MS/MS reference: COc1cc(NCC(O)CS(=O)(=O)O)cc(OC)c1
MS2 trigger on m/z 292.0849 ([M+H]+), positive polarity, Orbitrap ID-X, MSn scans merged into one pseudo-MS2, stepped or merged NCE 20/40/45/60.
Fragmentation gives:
[192.1021, 100%]
[292.0853, 81%]
[176.0708, 74%]
[124.0757, 39%]
[146.0601, 34%]
[160.0758, 34%]
[161.0837, 32%]
[133.0523, 31%]
[177.0787, 30%]
[153.0785, 29%]
[117.0573, 28%]
[178.0865, 28%]
[161.0472, 20%]
[134.0601, 17%]
[118.0651, 16%]
[162.0551, 14%]
